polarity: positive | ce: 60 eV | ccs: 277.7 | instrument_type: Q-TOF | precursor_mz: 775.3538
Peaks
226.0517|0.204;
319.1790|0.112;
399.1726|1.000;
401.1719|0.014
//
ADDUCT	[2M+Na]+
FORMULA	C20H28N2O3S
PRECURSOR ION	C40H56N4NaO6S2+
FRAGMENTS	226.0517 C8H13NNaO3S+
NAME	N-(4-methanesulfonylcyclohexyl)-4-(3-methylphenyl)-1,2,3,6-tetrahydropyridine-1-carboxamide
SMILES	Cc1cccc(C2=CCN(C(=O)NC3CCC(S(C)(=O)=O)CC3)CC2)c1
